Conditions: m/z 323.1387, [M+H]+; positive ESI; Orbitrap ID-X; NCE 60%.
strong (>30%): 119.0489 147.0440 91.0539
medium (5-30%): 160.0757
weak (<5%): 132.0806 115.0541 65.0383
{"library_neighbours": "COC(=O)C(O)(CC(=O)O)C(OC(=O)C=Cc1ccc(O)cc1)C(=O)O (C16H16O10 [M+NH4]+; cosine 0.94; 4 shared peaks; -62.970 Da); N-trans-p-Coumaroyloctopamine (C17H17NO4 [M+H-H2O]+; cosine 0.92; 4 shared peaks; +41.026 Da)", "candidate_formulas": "C19H18N2O3 (-1.0 ppm), C11H22N4O5S (+1.0 ppm), C12H23F4O3P (-2.1 ppm), C14H18F4N2O2 (+3.1 ppm), C16H19FN2O4 (-4.5 ppm); 24 CHNOPSFCl formulas within 5 ppm", "formula": "C19H18N2O3", "fragments": "160.0757 C10H10NO+; 147.0440 C9H7O2+; 132.0806 C9H10N+; 119.0489 C8H7O+; 91.0539 C7H7+", "class": "Organoheterocyclic compounds / Indoles and derivatives", "smiles": "C(=Cc1ccc(O)cc1)C(=O)NCCc1c[nH]c2ccc(O)cc12", "name": "N-(p-Coumaroyl) Serotonin", "main_family": "Asteraceae"}
